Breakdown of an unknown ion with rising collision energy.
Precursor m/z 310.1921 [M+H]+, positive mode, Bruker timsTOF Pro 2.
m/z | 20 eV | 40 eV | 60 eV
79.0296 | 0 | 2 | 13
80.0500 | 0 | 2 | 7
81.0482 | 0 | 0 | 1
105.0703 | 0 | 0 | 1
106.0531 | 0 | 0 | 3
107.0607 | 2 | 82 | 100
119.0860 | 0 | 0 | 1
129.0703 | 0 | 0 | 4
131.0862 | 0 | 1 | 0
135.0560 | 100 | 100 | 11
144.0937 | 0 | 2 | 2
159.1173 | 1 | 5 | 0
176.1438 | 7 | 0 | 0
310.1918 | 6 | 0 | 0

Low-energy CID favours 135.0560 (C7H7N2O+), whereas high-energy CID favours 107.0607 (C6H7N2+).
formula: C19H23N3O
smiles: Cc1ccc(C)c(C2CCCN2C(=O)CCc2cnccn2)c1
